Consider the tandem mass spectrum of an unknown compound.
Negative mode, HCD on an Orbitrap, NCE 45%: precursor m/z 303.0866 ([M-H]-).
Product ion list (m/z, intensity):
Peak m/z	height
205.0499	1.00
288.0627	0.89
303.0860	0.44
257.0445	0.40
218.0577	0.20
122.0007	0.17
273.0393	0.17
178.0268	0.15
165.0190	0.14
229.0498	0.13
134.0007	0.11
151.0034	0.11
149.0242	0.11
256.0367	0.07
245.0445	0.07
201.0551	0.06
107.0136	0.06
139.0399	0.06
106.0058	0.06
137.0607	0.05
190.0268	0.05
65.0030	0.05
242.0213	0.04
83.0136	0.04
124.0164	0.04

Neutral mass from [M-H]-: 303.0866 + 1.0073 = 304.0939 Da.
The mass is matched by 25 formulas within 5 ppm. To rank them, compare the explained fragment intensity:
C10H17N4O5P +0.7 ppm, 100%
C14H18F2O3S -2.0 ppm, 100%
C9H13FN6O5 +2.4 ppm, 100%
C16H16O6 -2.7 ppm, 100%
C8H19F2N4O2PS +1.4 ppm, 99%
Fragment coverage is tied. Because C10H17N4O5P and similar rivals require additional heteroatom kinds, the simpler C16H16O6 is chosen (-2.7 ppm; RDBE 9).
How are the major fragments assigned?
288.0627 C15H12O6-, loss of a methyl radical (CH3)
257.0445 C14H9O5-, loss of C2H6O
218.0577 C12H10O4-, loss of C4H5O2
205.0499 C11H9O4-, loss of C5H6O2
122.0007 C6H2O3-, loss of C10H13O3
Bond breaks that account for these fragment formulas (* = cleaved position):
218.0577 *CC(C)C1(*)Oc2cc(OC)cc(O)c2C1=O
205.0499 *C(C)C1(*)Oc2cc(OC)cc(O)c2C1=O
Identified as 4-Hydroxy-2',6-dimethoxy-6'-methyl-3H,4'H-spiro[1-benzofuran-2,1'-cyclohex[2]ene]-3,4'-dione (C16H16O6); SMILES: COC1=CC(=O)CC(C)C12Oc1cc(OC)cc(O)c1C2=O
What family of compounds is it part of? Organoheterocyclic compounds > Benzofurans
